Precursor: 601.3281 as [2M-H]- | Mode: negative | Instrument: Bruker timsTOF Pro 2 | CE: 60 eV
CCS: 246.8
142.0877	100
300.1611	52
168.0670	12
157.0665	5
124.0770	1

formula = C18H23NO3
fragments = 300.1611 C18H22NO3-, 168.0670 C8H10NO3-, 157.0665 C11H9O-, 142.0877 C7H12NO2-
rdbe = 8
smiles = C=CC(CC(=O)NC1CCC(C(=O)O)CC1)c1ccccc1
name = 4-(3-phenylpent-4-enamido)cyclohexane-1-carboxylic acid
